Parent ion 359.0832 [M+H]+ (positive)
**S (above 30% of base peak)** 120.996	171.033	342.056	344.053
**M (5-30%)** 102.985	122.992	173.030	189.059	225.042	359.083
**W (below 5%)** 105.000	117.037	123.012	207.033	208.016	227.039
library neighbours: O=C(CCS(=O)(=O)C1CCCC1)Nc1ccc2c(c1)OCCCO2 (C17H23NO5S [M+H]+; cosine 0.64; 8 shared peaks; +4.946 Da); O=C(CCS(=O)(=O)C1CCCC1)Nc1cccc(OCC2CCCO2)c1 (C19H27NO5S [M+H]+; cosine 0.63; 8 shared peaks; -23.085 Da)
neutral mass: 358.0754
formula: C15H19ClN2O4S
fragments: 342.056 C15H17ClNO4S+; 171.033 C7H8ClN2O+; 120.996 C3H5O3S+
smiles: NC(=O)c1cc(NC(=O)CCS(=O)(=O)C2CCCC2)ccc1Cl
name: 2-chloro-5-[3-(cyclopentanesulfonyl)propanamido]benzamide
instrument: Bruker timsTOF Pro 2
collision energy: 20 eV
ccs: 176.9
